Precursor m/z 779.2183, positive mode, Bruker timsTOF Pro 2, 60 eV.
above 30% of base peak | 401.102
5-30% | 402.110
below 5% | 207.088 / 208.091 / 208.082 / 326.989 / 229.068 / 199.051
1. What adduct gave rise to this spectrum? [2M+Na]+
2. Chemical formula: C17H16F2N4O4
3. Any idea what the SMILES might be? Cn1c(=O)c2c(ncn2CCOC(=O)Cc2cccc(F)c2F)n(C)c1=O
